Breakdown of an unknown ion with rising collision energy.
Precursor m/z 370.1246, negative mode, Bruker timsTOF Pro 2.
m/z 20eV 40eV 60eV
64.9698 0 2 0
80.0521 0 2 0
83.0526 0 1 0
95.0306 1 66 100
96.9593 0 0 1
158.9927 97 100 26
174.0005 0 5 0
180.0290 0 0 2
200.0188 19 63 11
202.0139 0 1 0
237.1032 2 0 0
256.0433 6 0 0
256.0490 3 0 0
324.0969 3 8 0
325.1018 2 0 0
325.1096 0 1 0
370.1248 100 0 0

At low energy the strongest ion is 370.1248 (C16H21FN3O4S-), but at high energy 95.0306 (C6H4F-) outgrows it.
1. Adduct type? [M-H]-
2. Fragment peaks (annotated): 200.0188 C8H7FNO2S-; 158.9927 C6H4FO2S-; 95.0306 C6H4F-
3. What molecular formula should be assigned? C16H22FN3O4S
4. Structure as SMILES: CCN(C)C(=O)CNC(=O)C1CCCN1S(=O)(=O)c1ccc(F)cc1
